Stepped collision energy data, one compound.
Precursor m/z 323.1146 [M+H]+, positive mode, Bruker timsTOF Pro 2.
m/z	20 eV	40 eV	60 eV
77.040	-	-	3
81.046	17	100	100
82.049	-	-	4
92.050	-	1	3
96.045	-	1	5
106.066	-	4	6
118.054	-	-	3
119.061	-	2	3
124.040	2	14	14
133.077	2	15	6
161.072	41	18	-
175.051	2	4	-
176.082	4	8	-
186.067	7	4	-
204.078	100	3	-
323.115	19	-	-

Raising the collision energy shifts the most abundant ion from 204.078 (C10H10N3O2+) to 81.046 (C4H5N2+).
Molecular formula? C17H14N4O3. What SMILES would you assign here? N#Cc1cccc(OCc2ccoc2C(=O)NCc2cc[nH]n2)c1.
